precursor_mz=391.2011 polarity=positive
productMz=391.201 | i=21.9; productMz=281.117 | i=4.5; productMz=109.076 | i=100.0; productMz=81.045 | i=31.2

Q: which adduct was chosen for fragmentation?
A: [M+H]+
Q: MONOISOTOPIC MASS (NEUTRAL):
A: 390.1935
Q: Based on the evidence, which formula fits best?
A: C19H27ClN6O
Q: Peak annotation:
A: 281.117 C13H18ClN4O+; 109.076 C6H9N2+; 81.045 C4H5N2+
Q: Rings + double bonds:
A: 9
Q: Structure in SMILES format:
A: CCn1cc(CN2CCCN(c3ncc(C(=O)N(C)C)cc3Cl)CC2)cn1
Q: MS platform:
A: Bruker timsTOF Pro 2
Q: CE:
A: 20/40/60 eV combined
Q: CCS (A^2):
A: 195.2
